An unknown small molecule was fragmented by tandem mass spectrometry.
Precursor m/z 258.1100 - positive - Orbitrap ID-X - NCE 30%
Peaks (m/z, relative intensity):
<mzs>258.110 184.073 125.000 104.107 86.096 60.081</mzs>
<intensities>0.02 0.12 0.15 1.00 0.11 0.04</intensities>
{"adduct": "[M]+", "formula": "C8H21NO6P+", "class": "Lipids and lipid-like molecules > Glycerophospholipids > Glycerophosphocholines", "groups": "alcohol, quaternary ammonium, phosphate", "smiles": "P(=O)(O)(OCC[N+](C)(C)C)OCC(O)CO", "name": "Choline Alfoscerate"}
